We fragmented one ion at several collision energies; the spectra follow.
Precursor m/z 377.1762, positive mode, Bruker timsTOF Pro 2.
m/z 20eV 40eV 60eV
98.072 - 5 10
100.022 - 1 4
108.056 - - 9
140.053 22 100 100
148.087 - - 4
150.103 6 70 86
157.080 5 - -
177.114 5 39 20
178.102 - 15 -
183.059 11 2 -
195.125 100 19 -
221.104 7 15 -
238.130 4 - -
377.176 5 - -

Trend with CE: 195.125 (C9H15N4O+) dominant early, 140.053 (C7H10NS+) dominant late.
Which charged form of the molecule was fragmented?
[M+H]+
Assign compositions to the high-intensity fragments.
221.104 C10H13N4O2+, 195.125 C9H15N4O+, 183.059 C8H11N2OS+, 177.114 C9H13N4+, 150.103 C8H12N3+, 140.053 C7H10NS+
Which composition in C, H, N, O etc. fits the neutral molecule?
C17H24N6O2S
Inferred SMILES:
Cc1csc(C(C)(C)NC(=O)NC2CCCN(c3ccn(C)n3)C2=O)n1
